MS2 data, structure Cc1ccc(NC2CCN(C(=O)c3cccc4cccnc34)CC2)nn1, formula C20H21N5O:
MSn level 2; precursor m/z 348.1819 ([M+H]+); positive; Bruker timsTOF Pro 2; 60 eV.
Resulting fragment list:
77.0387 39
101.0390 106
128.0500 999
156.0449 585
Collision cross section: 178.7
